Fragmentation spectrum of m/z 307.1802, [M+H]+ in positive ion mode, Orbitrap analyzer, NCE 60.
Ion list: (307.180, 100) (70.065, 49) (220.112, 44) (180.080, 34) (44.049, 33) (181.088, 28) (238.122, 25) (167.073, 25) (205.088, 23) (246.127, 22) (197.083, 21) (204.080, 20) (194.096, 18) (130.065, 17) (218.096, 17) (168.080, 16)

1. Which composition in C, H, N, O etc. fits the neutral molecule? C20H22N2O
2. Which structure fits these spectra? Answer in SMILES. C=CC12CN(C)C3CC14C(=Nc1ccccc14)C1CC2C3CO1
3. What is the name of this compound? Koumine
4. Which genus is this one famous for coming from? Gelsemium
